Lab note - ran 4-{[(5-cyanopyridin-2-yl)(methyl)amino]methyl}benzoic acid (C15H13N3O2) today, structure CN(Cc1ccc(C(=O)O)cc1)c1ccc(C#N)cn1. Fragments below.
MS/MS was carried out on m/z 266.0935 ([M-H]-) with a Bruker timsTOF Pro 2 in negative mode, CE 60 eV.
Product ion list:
(89.014 58), (103.030 223) "C6H3N2-", (105.046 37) "C6H5N2-", (116.025 1000) "C6H2N3-", (130.041 35) "C7H4N3-", (132.057 539) "C7H6N3-"
